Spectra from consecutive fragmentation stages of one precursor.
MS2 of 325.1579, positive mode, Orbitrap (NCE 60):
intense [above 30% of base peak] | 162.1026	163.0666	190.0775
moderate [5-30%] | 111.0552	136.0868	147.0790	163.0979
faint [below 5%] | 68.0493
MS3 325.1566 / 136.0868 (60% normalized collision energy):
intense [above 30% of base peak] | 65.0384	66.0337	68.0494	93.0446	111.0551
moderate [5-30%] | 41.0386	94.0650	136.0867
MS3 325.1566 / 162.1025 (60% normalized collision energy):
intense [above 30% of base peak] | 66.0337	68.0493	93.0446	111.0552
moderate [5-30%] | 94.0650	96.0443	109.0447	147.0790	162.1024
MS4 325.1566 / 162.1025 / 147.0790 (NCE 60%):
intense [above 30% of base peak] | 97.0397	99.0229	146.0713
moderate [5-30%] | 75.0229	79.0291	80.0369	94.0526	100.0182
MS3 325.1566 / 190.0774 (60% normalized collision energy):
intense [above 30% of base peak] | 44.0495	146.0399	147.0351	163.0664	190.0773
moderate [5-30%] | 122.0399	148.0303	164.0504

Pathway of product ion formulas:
C17H18FN6+, minus C10H8FN3 gives C7H10N3+
C17H18FN6+, minus C8H6FN3 gives C9H12N3+, minus CH3 gives C8H9N3+
C17H18FN6+, minus C7H9N3 gives C10H9FN3+
1. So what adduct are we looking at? [M+H]+
2. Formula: C17H17FN6
3. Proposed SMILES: Cc1ccnc(N2CCN(c3ncnc4cc(F)ccc34)CC2)n1
